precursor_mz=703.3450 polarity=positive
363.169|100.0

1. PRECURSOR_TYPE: [2M+Na]+
2. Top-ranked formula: C20H24N2O3
3. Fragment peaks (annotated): 363.169 C20H24N2NaO3+
4. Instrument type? Bruker timsTOF Pro 2
5. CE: 60 eV
6. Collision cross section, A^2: 262.5
